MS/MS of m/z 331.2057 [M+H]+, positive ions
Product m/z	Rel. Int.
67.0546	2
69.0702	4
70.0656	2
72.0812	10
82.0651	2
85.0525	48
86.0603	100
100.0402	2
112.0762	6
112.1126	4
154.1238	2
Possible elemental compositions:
C16H30N2O3S (+2.1 ppm), C16H30F4S (-6.1 ppm), C17H31O4P (+7.4 ppm), C14H29F3N2OS (+9.6 ppm); 22 CHNOPSFCl formulas within 10 ppm
Neutral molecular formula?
C16H30N2O3S
Major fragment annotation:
112.1126 C7H14N+, 112.0762 C6H10NO+, 72.0812 C4H10N+, 69.0702 C5H9+
Neutral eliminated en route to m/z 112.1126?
C9H17NO3S
What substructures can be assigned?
amide; sulfone; tertiary amine
Molecular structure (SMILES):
CN(C)CCN(C(=O)CS(=O)(=O)C1CCCC1)C1CCCC1
Instrument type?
Bruker timsTOF Pro 2
CE:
60 eV
Collision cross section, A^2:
176.5
